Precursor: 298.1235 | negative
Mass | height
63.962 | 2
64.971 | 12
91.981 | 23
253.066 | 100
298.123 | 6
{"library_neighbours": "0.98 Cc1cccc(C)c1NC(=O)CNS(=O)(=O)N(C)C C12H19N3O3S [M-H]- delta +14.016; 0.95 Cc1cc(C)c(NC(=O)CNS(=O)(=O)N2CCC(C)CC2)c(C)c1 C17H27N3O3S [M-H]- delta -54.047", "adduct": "[M-H]-", "formula": "C13H21N3O3S", "precursor_ion": "C13H20N3O3S-", "fragments": "253.066 C11H13N2O3S-, 91.981 CH2NO2S-, 64.971 HO2S-", "groups": "amide, sulfonamide, benzene ring", "smiles": "Cc1cc(C)c(NC(=O)CNS(=O)(=O)N(C)C)c(C)c1", "name": "2-[(dimethylsulfamoyl)amino]-N-(2,4,6-trimethylphenyl)acetamide", "instrument": "Bruker timsTOF Pro 2", "collision_energy": "20 eV", "ccs": "173.6"}
